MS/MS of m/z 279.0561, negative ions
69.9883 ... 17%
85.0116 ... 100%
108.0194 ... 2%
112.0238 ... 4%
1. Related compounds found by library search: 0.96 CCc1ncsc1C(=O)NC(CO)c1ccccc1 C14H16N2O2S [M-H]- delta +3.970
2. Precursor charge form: [M-H]-
3. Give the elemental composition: C11H12N4O3S
4. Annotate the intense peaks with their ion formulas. 112.0238 C5H6NS-
5. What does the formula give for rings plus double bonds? 8
6. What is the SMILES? CCc1ncsc1C(=O)Nc1ccn(CC(=O)O)n1
7. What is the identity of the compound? 2-[3-(4-ethyl-1,3-thiazole-5-amido)-1H-pyrazol-1-yl]acetic acid
8. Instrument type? Bruker timsTOF Pro 2
9. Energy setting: 60 eV
10. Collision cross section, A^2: 171.1
